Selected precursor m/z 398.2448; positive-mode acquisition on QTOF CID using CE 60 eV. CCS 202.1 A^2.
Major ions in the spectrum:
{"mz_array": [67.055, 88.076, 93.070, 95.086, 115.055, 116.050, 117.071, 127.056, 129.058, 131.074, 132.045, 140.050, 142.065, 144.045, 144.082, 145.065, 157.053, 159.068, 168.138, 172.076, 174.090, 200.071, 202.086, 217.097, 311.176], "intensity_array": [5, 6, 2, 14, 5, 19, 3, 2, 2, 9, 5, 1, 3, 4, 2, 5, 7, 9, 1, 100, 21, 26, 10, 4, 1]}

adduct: [M+H]+
formula: C23H31N3O3
smiles: COc1ccc2nc(C)c(C(=O)NCC3(N4CCOCC4)CCCCC3)cc2c1
